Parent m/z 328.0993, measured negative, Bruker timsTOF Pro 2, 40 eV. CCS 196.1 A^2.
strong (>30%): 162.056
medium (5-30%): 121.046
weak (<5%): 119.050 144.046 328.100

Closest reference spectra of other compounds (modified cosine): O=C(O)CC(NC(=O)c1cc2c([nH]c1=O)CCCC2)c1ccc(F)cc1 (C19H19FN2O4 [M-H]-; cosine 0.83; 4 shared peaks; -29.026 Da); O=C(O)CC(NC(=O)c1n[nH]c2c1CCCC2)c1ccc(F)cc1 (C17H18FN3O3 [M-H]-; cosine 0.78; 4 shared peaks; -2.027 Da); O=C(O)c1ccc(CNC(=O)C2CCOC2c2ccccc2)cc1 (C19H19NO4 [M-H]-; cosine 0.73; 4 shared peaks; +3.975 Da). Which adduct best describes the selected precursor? [M-H]-. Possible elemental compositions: C18H16FNO4 (+0.7 ppm), C15H21Cl2N3O (+1.2 ppm), C12H25FNO2PS2 (+5.3 ppm); 61 CHNOPSFCl formulas within 10 ppm. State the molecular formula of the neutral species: C18H16FNO4. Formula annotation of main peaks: 162.056 C9H8NO2-; 121.046 C8H6F-. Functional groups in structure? carboxylic acid; amide; benzene ring; aryl fluoride. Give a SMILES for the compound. O=C(O)CC(NC(=O)c1ccc2c(c1)CCO2)c1ccc(F)cc1.
